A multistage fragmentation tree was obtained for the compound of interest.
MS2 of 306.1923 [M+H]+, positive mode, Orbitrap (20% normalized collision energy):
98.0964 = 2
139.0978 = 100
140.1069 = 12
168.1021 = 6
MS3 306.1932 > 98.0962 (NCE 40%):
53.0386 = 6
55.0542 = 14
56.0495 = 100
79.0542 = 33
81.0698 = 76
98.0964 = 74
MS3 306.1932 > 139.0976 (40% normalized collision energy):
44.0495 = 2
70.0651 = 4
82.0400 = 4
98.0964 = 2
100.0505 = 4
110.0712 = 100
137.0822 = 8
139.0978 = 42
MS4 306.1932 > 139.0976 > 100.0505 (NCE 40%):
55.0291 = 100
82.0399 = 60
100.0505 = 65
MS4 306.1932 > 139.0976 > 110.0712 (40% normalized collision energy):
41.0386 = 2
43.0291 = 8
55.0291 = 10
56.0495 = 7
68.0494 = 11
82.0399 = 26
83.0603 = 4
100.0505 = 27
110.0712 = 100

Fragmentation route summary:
C15H24N5O2+ -(C9H12N4O2)-> C6H12N+
C15H24N5O2+ -(C9H13NO2)-> C6H11N4+ -(CH3N)-> C5H8N3+
Q: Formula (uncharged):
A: C15H23N5O2
Q: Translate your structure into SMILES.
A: CC(=O)NC1(C(=O)N2CCC(c3ncn[nH]3)C2)CCCCC1
